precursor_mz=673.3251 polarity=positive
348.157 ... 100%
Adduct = [2M+Na]+
Formula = C20H23NO3
Fragments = 348.157 C20H23NNaO3+
Instrument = Bruker timsTOF Pro 2
Collision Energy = 20 eV
Ccs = 271.0
